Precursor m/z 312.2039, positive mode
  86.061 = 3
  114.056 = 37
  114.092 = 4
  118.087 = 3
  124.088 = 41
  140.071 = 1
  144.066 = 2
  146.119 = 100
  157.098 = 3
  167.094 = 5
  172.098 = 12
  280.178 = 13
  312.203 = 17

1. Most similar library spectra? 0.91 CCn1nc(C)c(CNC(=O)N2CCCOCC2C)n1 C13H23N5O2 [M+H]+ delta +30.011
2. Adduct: [M+H]+
3. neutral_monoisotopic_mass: 311.1957
4. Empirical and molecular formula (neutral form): C14H25N5O3
5. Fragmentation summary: 280.178 C13H22N5O2+; 172.098 C8H14NO3+; 167.094 C7H11N4O+; 146.119 C7H16NO2+; 124.088 C6H10N3+; 114.092 C6H12NO+; 114.056 C5H8NO2+; 86.061 C4H8NO+
6. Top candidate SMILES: CCn1nc(C)c(CNC(=O)N2CCOCC2CCOC)n1
7. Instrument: Bruker timsTOF Pro 2
8. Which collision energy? 20 eV
9. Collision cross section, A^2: 171.2
